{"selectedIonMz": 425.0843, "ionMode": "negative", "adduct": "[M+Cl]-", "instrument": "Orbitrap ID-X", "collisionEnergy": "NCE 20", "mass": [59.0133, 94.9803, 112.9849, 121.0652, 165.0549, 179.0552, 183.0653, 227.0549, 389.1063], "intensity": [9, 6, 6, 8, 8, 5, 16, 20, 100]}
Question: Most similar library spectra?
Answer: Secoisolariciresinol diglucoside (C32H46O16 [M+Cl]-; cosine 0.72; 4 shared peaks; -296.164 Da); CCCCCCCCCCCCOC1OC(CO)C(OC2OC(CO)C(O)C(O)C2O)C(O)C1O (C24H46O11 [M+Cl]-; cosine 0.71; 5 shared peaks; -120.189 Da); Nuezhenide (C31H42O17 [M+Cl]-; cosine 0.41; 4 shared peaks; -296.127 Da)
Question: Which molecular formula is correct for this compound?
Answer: C16H22O11
Question: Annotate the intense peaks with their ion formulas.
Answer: 389.1063 C16H21O11-; 227.0549 C10H11O6-; 183.0653 C9H11O4-
Question: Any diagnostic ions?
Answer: 59.0133 = acetate or sugar cross-ring ion
Question: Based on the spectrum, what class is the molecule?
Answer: Organooxygen compounds
Question: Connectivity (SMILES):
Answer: CC1OC(=O)CC2C(C(=O)O)=COC(OC3OC(CO)C(O)C(O)C3O)C12
